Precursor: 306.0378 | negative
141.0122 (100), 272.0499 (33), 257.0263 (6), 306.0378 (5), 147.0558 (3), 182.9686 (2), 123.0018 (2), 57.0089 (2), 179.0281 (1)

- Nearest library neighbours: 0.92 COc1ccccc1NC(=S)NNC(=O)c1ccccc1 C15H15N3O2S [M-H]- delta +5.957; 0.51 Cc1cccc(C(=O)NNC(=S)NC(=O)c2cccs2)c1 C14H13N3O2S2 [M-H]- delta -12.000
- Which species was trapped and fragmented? [M-H]-
- Uncharged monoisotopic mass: 307.0449
- Which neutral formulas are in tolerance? C13H13N3O2S2 (+0.5 ppm), C8H16F2NO5PS (-1.3 ppm), C10H17ClF3NS2 (+2.5 ppm), C8H14ClF3N3O2P (-4.4 ppm); 37 CHNOPSFCl formulas within 5 ppm
- Molecular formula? C13H13N3O2S2
- Assign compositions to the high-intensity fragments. 141.0122 C5H5N2OS-
- Identified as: 1-(4-methoxyphenyl)-3-(thiophene-2-carbonylamino)thiourea
- Structure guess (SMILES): COc1ccc(NC(=S)NNC(=O)c2cccs2)cc1
- Which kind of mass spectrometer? Orbitrap ID-X
- CE: 20% (normalized)
